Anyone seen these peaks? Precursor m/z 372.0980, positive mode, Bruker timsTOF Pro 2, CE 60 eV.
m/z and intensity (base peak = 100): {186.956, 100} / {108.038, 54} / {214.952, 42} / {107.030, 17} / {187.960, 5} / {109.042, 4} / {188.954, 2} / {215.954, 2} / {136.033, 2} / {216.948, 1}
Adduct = [M+H]+
Formula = C17H23BrFNO2
Precursor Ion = C17H24BrFNO2+
Fragments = 214.952 C8H5BrFO+, 186.956 C7H5BrF+, 108.038 C7H5F+
Smiles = C1(C(C)(C)CNC(=O)c2c(C)ccc(F)c2Br)CCOCC1
